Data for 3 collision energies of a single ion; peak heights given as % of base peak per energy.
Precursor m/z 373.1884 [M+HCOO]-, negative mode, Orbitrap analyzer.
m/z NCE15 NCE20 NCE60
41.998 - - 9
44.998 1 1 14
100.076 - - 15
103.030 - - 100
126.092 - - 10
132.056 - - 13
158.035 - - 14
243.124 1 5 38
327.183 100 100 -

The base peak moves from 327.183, C18H23N4O2-, at the lowest energy to 103.030, C6H3N2-, at the highest.
{"fragments": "327.183 C18H23N4O2-; 243.124 C13H15N4O-; 158.035 C8H4N3O-; 132.056 C7H6N3-; 103.030 C6H3N2-; 100.076 C5H10NO-", "formula": "C18H24N4O2", "smiles": "CCC(C)C(=O)N1CCCC(C(=O)NCc2ccnc(C#N)c2)C1"}
